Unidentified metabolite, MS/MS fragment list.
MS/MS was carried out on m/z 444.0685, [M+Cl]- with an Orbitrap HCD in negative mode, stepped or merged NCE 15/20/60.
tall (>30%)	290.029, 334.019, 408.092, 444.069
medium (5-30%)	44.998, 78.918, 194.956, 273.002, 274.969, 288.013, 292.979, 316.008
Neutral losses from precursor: ClH (hydrogen chloride) to 408.092. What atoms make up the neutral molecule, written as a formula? C18H24BrN3O3. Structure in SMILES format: CC(C)(C)OC(=O)N1C2CCC(C2)C1C(=O)Nc1ccc(Br)cc1N.
